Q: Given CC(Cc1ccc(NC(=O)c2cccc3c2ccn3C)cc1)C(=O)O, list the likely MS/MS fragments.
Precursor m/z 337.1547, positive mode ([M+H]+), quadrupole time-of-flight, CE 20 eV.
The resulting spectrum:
130.0662 3, 132.0813 28, 158.0606 87, 263.1187 51, 291.1493 8, 319.1441 10, 337.1549 100
Collision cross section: 186.8
